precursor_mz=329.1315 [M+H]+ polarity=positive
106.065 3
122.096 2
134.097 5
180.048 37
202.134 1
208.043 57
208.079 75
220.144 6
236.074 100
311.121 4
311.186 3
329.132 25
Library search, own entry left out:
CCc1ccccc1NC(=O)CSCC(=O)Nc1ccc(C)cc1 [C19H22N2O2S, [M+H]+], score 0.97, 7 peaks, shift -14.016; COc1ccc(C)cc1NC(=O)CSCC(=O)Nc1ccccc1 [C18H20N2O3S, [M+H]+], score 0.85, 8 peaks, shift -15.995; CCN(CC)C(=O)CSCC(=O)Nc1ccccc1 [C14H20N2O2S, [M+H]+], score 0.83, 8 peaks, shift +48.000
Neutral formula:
C18H20N2O2S
Annotation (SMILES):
Cc1ccc(NC(=O)CSCC(=O)Nc2ccccc2)c(C)c1
Instrument:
Orbitrap ID-X
Collision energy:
NCE 15
